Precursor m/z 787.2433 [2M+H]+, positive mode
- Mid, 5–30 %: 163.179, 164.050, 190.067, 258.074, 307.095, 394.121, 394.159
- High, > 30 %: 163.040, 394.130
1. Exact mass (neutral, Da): 393.1188
2. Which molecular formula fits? C20H18F3NO4
3. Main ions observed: 190.067 C11H9FNO+
4. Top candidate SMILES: O=C(c1cccc2c1OCCO2)N1CCOC(c2cccc(C(F)(F)F)c2)C1
5. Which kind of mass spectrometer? Bruker timsTOF Pro 2
6. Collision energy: 60 eV
7. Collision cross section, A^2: 282.3
